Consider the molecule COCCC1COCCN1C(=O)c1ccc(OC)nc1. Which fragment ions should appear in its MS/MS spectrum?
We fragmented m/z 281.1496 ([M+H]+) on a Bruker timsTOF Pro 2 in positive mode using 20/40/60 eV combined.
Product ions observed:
strong (>30%): 136.0403
medium (5-30%): 95.0134 108.0453 249.1241 281.1501
weak (<5%): 80.0498 93.0217 114.0553
CCS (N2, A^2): 163.4
